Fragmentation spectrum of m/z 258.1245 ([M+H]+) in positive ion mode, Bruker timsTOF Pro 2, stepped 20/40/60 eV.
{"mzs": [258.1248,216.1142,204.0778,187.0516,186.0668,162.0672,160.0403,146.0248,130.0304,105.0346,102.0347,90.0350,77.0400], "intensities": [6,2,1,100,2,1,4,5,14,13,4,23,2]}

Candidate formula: C14H15N3O2. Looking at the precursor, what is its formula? C14H16N3O2+. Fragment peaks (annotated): 187.0516 C10H7N2O2+; 130.0304 C8H4NO+; 105.0346 C7H5O+; 102.0347 C7H4N+; 90.0350 C6H4N+. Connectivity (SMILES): Cc1nnc(-c2ccccc2C(=O)NCC2CC2)o1.
